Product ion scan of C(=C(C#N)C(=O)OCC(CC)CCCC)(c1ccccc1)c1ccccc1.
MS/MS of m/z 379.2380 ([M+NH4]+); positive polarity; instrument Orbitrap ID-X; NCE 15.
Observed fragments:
71.0851 5 C5H11+
232.0759 6 C16H10NO+
250.0861 100 C16H12NO2+
